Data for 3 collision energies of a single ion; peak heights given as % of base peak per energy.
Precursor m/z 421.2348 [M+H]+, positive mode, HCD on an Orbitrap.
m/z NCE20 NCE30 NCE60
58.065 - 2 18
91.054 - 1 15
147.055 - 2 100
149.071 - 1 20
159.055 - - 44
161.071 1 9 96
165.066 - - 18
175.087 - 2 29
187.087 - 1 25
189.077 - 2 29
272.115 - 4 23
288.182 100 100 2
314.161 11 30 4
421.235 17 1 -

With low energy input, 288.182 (C15H22N5O+) is the prominent product ion; with high energy input, 147.055 (C8H7N2O+) is.
- Annotate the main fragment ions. 314.161 C16H20N5O2+, 288.182 C15H22N5O+, 272.115 C13H14N5O2+, 189.077 C9H9N4O+, 187.087 C11H11N2O+, 175.087 C10H11N2O+, 161.071 C9H9N2O+, 159.055 C9H7N2O+
- What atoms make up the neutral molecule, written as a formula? C23H28N6O2
- What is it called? N-BENZYL-4-{3-[3-(PROPAN-2-YL)-1,2,4-OXADIAZOL-5-YL]PYRIDIN-2-YL}-1,4-DIAZEPANE-1-CARBOXAMIDE
- What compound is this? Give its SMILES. CC(C)c1noc(-c2cccnc2N2CCCN(C(=O)NCc3ccccc3)CC2)n1
